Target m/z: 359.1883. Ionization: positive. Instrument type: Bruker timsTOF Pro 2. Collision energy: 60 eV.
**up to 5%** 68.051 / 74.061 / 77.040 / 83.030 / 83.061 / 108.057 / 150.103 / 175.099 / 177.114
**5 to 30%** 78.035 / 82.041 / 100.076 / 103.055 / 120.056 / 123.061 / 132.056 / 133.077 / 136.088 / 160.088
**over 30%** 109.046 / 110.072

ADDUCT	[M+H]+
FORMULA	C19H23FN4O2
SMILES	COC1CC(c2nc(C3CC3)n[nH]2)N(C(=O)CCc2ccc(F)cc2)C1
